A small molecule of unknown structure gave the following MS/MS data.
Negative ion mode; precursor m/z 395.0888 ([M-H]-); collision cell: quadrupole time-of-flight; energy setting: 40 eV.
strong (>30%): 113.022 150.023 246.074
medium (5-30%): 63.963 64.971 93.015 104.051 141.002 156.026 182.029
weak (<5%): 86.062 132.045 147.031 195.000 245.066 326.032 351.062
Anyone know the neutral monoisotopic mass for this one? 396.0955. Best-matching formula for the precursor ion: C18H17F2N2O4S-. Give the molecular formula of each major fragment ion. 246.074 C14H10F2NO-; 182.029 C8H8NO2S-; 150.023 C4H8NO3S-; 141.002 C6H5O2S-; 113.022 C6H3F2-; 93.015 C6H2F-; 64.971 HO2S-; 63.963 O2S-. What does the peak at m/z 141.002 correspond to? C6H5O2S-. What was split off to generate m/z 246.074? C4H7NO3S. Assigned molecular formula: C18H18F2N2O4S. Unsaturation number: 10. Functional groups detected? amide, sulfonamide, benzene ring, morpholine, aryl fluoride. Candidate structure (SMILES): O=C(NCc1ccccc1S(=O)(=O)N1CCOCC1)c1cc(F)cc(F)c1.
